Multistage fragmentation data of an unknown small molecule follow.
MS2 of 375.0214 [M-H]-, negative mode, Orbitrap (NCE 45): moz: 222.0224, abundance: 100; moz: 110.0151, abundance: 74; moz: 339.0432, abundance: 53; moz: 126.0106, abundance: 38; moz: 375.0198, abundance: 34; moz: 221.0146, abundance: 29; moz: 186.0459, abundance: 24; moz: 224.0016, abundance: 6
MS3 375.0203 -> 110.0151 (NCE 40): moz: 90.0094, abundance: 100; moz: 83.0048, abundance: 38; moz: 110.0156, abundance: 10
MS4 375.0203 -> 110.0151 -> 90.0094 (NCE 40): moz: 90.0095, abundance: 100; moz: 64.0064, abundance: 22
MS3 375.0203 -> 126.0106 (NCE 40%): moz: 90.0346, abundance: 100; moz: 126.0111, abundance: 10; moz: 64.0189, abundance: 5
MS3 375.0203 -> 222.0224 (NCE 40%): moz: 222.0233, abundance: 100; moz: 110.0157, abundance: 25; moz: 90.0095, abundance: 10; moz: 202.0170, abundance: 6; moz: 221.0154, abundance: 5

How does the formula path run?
C17H10Cl2FN4O- -(C13H9Cl2NO)-> C4HFN3- -(FH)-> C4N3-
C17H10Cl2FN4O- -(C7H4ClNO)-> C10H6ClFN3-
Formula: C17H11Cl2FN4O
Smiles: O=C(Nc1ccccc1Cl)c1ccc(Nc2nc(Cl)ncc2F)cc1
